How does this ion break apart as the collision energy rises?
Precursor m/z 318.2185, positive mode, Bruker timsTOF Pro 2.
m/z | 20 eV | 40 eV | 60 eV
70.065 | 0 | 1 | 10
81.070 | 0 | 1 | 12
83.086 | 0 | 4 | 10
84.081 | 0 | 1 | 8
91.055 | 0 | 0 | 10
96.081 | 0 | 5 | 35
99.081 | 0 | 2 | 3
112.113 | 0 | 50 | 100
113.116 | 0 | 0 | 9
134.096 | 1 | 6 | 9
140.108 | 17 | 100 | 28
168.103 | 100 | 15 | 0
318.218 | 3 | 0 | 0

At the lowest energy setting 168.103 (C9H14NO2+) is the base peak; at the highest, 112.113 (C7H14N+) is.
Which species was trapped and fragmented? [M+H]+. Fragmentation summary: 168.103 C9H14NO2+; 140.108 C8H14NO+; 112.113 C7H14N+; 96.081 C6H10N+; 91.055 C7H7+; 83.086 C6H11+; 81.070 C6H9+; 70.065 C4H8N+. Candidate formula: C18H27N3O2. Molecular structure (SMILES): CN(C)c1cccc(CNC(=O)CN2CCCCCCC2=O)c1. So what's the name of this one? N-{[3-(dimethylamino)phenyl]methyl}-2-(2-oxoazocan-1-yl)acetamide.
